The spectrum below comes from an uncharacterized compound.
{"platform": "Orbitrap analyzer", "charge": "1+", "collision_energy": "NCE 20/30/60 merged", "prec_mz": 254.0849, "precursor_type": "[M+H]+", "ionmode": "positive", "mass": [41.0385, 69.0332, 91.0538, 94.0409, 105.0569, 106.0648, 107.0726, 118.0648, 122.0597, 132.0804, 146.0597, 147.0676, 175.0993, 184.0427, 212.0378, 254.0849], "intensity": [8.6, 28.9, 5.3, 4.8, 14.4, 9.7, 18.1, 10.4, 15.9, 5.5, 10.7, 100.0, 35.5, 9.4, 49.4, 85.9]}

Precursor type [M+H]+; M(neutral) = 254.0849 - 1.0073 = 253.0776 Da.
Within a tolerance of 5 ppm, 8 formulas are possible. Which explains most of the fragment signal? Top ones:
C10H9F2N5O +0.4 ppm, 89%
C12H15NO3S +1.4 ppm, 100%
C12H13ClFN3 -2.3 ppm, 76%
C7H10F3N5O2 -4.1 ppm, 71%
C7H16ClN5OS +4.8 ppm, 55%
The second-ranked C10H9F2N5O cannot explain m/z 175.0993, whereas C12H15NO3S assigns it as C11H13NO+.
Fragment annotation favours C12H15NO3S, with a +1.4 ppm error and RDBE of 6.
MS2 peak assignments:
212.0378 C9H10NO3S+, loss of C3H6
175.0993 C11H13NO+, loss of CH3O2S
147.0676 C9H9NO+, loss of C3H7O2S
146.0597 C9H8NO+, loss of C3H8O2S
118.0648 C8H8N+, loss of C4H8O3S
107.0726 C7H9N+, loss of C5H7O3S
106.0648 C7H8N+, loss of C5H8O3S
105.0569 C7H7N+, loss of C5H9O3S
69.0332 C4H5O+, loss of C8H11NO2S
Suggested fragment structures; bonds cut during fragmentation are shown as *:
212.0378 *C(=O)N(C)c1ccc(S(C)(=O)=O)cc1
175.0993 *c1ccc(N(C)C(=O)C2CC2)cc1
107.0726 *c1ccc(N(*)C)cc1
106.0648 *c1ccc(N(*)C)cc1
Our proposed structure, S(C)(=O)(=O)c1ccc(N(C)C(=O)C2CC2)cc1, matches the formula C12H15NO3S.
